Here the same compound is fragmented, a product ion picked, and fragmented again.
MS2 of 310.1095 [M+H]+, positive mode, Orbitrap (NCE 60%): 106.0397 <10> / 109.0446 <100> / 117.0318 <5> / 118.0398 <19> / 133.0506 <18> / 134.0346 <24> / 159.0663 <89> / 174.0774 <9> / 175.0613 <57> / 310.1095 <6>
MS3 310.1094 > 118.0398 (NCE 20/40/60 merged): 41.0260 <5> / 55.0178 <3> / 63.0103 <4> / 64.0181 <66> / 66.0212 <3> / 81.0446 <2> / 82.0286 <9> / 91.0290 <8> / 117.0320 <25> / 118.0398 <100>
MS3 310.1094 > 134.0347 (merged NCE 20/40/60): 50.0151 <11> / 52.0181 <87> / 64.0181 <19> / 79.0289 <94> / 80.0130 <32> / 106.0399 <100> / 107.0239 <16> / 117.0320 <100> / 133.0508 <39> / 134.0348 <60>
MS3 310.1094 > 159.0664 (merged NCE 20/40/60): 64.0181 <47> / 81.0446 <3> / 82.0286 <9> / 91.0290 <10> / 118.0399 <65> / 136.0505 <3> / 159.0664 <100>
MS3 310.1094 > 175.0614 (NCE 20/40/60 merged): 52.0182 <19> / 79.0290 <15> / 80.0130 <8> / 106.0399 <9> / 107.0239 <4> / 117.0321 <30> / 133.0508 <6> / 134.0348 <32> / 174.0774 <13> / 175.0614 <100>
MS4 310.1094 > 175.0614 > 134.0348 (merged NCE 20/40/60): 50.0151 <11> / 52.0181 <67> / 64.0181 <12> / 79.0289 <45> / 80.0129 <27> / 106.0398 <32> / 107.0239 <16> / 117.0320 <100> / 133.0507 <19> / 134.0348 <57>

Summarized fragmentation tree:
C16H13FN5O+ -(C10H9FN2O)-> C6H4N3+
Molecular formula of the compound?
C16H12FN5O
Write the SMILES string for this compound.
Cc1nnc2ccc(-c3noc(Cc4ccc(F)cc4)n3)cn12
What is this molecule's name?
5-[(4-FLUOROPHENYL)METHYL]-3-{3-METHYL-[1,2,4]TRIAZOLO[4,3-A]PYRIDIN-6-YL}-1,2,4-OXADIAZOLE
